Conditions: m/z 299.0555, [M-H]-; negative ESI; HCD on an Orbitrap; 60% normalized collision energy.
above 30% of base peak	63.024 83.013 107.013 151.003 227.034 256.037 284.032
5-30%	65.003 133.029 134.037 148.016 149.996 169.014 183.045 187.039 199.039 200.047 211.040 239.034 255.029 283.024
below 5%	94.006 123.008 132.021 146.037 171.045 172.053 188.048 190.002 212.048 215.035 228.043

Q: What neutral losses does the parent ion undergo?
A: CH3 (a methyl radical) to 284.032
Q: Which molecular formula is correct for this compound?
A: C16H12O6
Q: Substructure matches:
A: phenol; methoxy; benzene ring
Q: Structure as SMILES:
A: COc1ccc(-c2cc(=O)c3c(O)cc(O)cc3o2)cc1O
Q: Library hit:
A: Diosmetin
Q: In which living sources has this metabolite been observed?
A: Salvia nutans, Salvia candidissima, Origanum vulgare and others
